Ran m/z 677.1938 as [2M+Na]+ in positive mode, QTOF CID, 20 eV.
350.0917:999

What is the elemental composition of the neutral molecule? C17H14FN3O3.
